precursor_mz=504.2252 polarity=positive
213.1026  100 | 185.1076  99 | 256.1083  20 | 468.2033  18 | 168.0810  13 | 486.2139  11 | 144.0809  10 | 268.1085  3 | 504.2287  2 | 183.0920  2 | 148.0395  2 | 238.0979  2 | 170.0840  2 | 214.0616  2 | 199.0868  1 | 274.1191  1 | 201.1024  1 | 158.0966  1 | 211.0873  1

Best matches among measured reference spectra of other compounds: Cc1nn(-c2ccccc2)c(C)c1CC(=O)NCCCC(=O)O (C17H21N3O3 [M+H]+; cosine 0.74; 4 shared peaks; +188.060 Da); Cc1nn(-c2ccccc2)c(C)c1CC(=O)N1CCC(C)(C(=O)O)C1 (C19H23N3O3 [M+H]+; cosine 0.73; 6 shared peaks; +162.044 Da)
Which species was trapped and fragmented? [M+H]+
Exact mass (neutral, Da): 503.2169
Based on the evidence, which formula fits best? C27H29N5O5
Neutral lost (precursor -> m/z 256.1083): C13H16N2O3
Count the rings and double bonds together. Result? 16
Structural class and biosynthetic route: Alkaloids; Anthranilic acid alkaloids
What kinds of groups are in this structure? lactam; alcohol; secondary amine; benzene ring; pyrimidine
Propose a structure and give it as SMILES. CC(C)C1(O)NC(=O)C(CC2(O)c3ccccc3N3C(=O)C(C)(C)NC32)n2c1nc1ccccc1c2=O
Name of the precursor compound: Scequinadoline I
Instrument: Orbitrap ID-X
Energy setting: merged NCE 15/20/60
